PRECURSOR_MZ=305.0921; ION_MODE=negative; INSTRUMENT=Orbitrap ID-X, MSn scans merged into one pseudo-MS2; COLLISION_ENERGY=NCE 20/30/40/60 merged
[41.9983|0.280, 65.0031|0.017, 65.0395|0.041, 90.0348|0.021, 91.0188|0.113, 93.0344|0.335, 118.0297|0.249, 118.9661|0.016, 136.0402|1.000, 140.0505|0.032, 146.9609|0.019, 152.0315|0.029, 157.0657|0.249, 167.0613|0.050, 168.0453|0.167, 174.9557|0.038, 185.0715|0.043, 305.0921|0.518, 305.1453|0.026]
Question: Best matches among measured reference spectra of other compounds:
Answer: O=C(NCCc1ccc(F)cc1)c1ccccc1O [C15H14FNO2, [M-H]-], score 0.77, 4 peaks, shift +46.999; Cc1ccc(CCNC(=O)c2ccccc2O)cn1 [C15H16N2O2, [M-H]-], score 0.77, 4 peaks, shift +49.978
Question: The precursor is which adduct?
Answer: [M-H]-
Question: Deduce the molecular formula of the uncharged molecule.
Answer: C18H14N2O3
Question: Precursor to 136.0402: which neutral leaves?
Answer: C11H7NO
Question: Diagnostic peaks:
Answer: 41.9983 = cyanate
Question: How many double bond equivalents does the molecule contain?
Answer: 13
Question: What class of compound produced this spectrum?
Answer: Benzenoids > Naphthalenes > Naphthols and derivatives
Question: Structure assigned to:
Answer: HNASH
Question: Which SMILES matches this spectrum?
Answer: O=C(NN=Cc1c(O)ccc2ccccc12)c1ccccc1O
